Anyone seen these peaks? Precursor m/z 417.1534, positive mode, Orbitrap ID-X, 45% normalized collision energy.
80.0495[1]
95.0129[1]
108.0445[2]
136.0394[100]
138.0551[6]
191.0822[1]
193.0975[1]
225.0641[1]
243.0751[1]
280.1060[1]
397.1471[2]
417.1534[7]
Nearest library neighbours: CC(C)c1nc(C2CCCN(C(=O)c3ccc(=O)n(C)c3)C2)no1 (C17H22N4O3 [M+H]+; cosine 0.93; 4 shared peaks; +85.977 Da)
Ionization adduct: [M+H]+
Candidate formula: C21H19F3N4O2
Q: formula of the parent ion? C21H20F3N4O2+
What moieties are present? amide; methoxy; benzene ring; pyridine; pyrazole; trifluoromethyl
Putative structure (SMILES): COc1ccc(C(=O)N2CCCn3nc(-c4ccc(C(F)(F)F)cc4)cc3C2)cn1
Exam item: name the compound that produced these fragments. 2-METHOXY-5-{2-[4-(TRIFLUOROMETHYL)PHENYL]-4H,5H,6H,7H,8H-PYRAZOLO[1,5-A][1,4]DIAZEPINE-5-CARBONYL}PYRIDINE
